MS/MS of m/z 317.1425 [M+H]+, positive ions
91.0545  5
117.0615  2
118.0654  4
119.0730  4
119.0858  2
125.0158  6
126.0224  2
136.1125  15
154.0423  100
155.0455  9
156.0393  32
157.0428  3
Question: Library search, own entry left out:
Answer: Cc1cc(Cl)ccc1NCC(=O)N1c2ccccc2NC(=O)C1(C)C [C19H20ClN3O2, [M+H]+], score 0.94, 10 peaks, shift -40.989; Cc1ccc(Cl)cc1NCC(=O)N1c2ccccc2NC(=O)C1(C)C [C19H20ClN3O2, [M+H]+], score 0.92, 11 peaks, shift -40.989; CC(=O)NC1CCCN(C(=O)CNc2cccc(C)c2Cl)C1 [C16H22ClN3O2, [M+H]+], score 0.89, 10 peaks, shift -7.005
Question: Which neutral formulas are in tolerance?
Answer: C16H20N4OS (-1.8 ppm), C18H21ClN2O (+3.1 ppm), C14H27Cl2FO2 (-6.3 ppm), C12H20N4O6 (-9.7 ppm); 43 CHNOPSFCl formulas within 10 ppm
Question: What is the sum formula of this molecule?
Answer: C18H21ClN2O
Question: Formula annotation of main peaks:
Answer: 154.0423 C8H9ClN+, 136.1125 C9H14N+, 125.0158 C7H6Cl+
Question: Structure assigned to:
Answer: 2-[(3-chloro-2-methylphenyl)amino]-N-(2-ethyl-6-methylphenyl)acetamide
Question: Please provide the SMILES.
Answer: c1(NC(=O)CNc2cccc(Cl)c2C)c(C)cccc1CC
Question: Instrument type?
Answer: Bruker timsTOF Pro 2
Question: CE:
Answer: 40 eV
Question: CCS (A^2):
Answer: 176.9
